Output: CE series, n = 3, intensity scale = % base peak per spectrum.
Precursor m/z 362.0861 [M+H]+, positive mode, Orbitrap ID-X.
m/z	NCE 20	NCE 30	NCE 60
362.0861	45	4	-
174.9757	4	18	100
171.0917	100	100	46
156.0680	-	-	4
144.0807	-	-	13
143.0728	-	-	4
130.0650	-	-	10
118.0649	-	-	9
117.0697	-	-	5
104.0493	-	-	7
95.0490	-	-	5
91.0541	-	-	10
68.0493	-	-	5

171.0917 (C11H11N2+) rules the low-energy spectrum, and 174.9757 (C7H2ClF2O+) rules the high-energy one.
FRAGMENTS	174.9757 C7H2ClF2O+, 171.0917 C11H11N2+
FORMULA	C18H14ClF2N3O
SMILES	C(=O)(NCCc1ccn(-c2ccccc2)n1)c1cc(F)c(F)cc1Cl
